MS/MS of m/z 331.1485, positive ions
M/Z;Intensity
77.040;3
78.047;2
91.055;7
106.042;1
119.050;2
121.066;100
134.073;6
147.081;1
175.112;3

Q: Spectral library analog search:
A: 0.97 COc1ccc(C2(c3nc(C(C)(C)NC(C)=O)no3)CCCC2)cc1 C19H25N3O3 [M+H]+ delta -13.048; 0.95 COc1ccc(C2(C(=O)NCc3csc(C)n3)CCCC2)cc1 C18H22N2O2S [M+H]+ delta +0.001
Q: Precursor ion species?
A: [M+H]+
Q: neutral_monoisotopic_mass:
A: 330.1402
Q: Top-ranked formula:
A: C18H22N2O2S
Q: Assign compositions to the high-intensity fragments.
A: 175.112 C12H15O+, 134.073 C9H10O+, 121.066 C8H9O+, 91.055 C7H7+, 77.040 C6H5+
Q: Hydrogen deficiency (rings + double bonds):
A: 9
Q: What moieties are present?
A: amide, methoxy, benzene ring, thiazole
Q: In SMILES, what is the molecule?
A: COc1ccc(C2(C(=O)NCc3nc(C)cs3)CCCC2)cc1
Q: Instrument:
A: Bruker timsTOF Pro 2
Q: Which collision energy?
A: 60 eV
Q: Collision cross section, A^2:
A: 181.5
